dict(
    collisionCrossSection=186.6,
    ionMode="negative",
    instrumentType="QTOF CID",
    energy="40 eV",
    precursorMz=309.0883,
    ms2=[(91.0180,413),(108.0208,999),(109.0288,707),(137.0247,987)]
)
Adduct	[M-H]-
Formula	C17H14N2O4
Smiles	N#Cc1cccc(C(=O)NCCOc2ccc3c(c2)OCO3)c1
